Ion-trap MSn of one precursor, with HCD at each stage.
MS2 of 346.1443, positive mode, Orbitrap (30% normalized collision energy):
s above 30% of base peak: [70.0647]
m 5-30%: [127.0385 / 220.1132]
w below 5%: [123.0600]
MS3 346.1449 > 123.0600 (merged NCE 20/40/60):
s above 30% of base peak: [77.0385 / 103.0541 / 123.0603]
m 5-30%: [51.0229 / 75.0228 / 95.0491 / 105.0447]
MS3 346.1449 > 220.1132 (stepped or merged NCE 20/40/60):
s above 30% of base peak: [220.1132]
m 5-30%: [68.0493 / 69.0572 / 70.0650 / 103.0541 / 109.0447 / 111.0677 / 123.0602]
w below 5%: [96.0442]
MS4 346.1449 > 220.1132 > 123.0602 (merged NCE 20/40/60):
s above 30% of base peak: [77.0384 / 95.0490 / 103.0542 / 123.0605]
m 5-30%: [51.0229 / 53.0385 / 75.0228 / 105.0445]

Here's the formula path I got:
C19H21FNO4+ -(C11H13NO4)-> C8H8F+
C19H21FNO4+ -(C6H6O3)-> C13H15FNO+ -(C5H7NO)-> C8H8F+
1. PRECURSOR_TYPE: [M+H]+
2. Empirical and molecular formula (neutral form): C19H20FNO4
3. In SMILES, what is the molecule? Cc1cc(OC2CCN(C(=O)CCc3ccccc3F)C2)cc(=O)o1
